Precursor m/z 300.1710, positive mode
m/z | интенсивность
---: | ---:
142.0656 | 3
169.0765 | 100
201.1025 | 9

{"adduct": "[M+H]+", "neutral_mass": "299.1634", "formula": "C17H21N3O2", "precursor_ion": "C17H22N3O2+", "fragments": "201.1025 C12H13N2O+; 169.0765 C11H9N2+", "smiles": "COC1CC(C(=O)N2CCCC2)N(c2ccc(C#N)cc2)C1", "instrument": "Bruker timsTOF Pro 2", "collision_energy": "40 eV", "ccs": "175.0"}
